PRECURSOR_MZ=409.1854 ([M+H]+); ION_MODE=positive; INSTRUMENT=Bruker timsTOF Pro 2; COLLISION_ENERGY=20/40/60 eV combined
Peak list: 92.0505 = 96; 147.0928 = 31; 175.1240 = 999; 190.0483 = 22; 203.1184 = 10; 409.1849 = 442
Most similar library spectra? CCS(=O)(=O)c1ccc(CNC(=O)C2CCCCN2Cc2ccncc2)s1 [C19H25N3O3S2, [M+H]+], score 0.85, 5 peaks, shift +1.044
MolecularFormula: C20H23F3N4O2
Number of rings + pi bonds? 10
Give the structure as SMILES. O(CC(F)(F)F)c1ncccc1CNC(=O)C1CCCCN1Cc1ccncc1
